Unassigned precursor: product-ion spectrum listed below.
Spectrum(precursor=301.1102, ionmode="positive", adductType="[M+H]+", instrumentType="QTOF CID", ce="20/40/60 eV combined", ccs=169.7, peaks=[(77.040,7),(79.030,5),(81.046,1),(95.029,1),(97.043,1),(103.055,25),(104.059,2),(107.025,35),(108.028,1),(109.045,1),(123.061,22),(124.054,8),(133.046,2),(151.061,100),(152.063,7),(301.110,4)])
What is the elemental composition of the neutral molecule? C15H13FN4O2. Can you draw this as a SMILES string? Cc1noc2ncnc(NC3CCOc4ccc(F)cc43)c12.
